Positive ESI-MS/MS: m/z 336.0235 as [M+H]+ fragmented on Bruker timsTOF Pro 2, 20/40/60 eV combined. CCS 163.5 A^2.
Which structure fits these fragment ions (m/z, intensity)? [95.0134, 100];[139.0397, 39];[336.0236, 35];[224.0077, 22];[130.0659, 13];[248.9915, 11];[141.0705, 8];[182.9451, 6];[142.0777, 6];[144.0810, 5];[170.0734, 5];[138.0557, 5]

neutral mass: 335.0157
precursor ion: C15H15BrNO3+
fragments: 224.0077 C10H11BrN+, 182.9451 C7H4BrO+, 144.0810 C10H10N+, 139.0397 C7H7O3+, 138.0557 C7H8NO2+, 130.0659 C9H8N+, 95.0134 C5H3O2+
formula: C15H14BrNO3
rdbe: 9
groups: amide; benzene ring; morpholine; furan; aryl bromide
smiles: O=C(c1ccco1)N1CCOC(c2ccccc2Br)C1
